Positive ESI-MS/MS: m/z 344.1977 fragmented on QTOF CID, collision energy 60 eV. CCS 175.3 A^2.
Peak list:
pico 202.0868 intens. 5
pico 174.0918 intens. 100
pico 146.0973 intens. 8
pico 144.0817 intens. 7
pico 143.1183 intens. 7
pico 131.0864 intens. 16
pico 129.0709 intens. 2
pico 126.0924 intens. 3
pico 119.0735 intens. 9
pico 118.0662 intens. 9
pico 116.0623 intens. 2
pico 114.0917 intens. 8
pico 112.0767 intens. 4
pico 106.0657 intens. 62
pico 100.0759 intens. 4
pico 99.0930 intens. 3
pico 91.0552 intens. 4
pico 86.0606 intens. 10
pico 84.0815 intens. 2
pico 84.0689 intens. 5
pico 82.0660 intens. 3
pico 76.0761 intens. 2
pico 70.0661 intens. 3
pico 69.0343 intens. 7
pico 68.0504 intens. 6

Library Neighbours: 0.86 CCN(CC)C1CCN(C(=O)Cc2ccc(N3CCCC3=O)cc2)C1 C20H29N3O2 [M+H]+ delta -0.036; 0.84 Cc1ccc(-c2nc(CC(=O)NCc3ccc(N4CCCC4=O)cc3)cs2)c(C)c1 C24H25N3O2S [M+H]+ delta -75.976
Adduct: [M+H]+
Candidate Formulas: C19H25N3O3 (+2.4 ppm), C15H29F3NO2P (+4.7 ppm), C11H30ClN7OS (-4.9 ppm), C13H26N7O2P (+5.4 ppm), C12H30FN5OS2 (+8.3 ppm); 39 CHNOPSFCl formulas within 10 ppm
Formula: C19H25N3O3
Smiles: c1cc(CC(=O)N2CC3OCCN(C)C3C2)ccc1N1CCCC1=O
